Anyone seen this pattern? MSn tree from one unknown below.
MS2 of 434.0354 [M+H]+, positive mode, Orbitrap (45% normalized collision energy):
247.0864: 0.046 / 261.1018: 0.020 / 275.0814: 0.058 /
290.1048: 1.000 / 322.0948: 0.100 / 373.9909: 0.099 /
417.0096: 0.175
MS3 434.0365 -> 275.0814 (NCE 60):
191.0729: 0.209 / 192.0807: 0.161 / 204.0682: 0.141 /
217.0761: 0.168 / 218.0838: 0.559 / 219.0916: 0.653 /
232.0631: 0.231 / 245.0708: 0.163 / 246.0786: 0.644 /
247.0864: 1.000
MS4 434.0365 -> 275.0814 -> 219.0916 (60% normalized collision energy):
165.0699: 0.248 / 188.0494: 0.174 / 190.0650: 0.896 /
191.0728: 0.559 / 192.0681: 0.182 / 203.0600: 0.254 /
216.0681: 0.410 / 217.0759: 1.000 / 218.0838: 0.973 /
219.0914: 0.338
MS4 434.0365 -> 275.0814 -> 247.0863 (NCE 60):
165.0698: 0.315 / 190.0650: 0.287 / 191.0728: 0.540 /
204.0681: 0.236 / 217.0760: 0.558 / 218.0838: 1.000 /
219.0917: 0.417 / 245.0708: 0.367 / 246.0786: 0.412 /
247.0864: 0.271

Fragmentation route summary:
C18H17IN3O2+ -(CH6IN)-> C17H11N2O2+ -(C2O2)-> C15H11N2+
C18H17IN3O2+ -(CH6IN)-> C17H11N2O2+ -(CO)-> C16H11N2O+
{"formula": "C18H16IN3O2", "smiles": "COc1cccc(Nc2c(C(N)=O)cnc3c(C)cc(I)cc23)c1", "name": "6-iodo-4-(3-methoxyphenylamino)-8-methylquinoline-3-carboxamide"}
